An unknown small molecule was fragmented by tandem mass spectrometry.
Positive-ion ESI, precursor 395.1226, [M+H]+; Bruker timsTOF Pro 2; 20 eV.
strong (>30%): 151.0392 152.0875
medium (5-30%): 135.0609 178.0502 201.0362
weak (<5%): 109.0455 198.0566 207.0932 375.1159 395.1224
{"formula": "C19H17F3N2O4", "groups": "urea; benzene ring; aryl fluoride", "name": "1-{[6-(difluoromethoxy)-1,3-dioxaindan-5-yl]methyl}-3-[(1R,2S)-2-(3-fluorophenyl)cyclopropyl]urea", "smiles": "O=C(NCc1cc2c(cc1OC(F)F)OCO2)NC1CC1c1cccc(F)c1"}
